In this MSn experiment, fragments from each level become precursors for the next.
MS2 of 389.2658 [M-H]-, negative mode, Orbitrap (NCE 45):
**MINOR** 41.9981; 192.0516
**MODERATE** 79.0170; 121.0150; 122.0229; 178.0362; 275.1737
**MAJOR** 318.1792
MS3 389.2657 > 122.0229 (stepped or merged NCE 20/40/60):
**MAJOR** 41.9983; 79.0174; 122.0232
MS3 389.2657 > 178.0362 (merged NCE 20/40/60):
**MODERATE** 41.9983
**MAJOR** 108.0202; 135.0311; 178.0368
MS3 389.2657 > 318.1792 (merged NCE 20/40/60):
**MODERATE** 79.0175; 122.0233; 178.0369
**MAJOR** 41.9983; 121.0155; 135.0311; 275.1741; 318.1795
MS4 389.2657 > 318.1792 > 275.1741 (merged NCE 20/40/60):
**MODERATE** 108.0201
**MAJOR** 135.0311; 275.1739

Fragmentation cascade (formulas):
C20H33N6O2- -(C14H29N)-> C6H4N5O2-
C20H33N6O2- -(C5H11)-> C15H22N6O2- -(CHNO)-> C14H21N5O-
{"formula": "C20H34N6O2", "smiles": "CCCC(C)Oc1nc(N)c2[nH]c(=O)n(CCCCCN3CCCCC3)c2n1"}
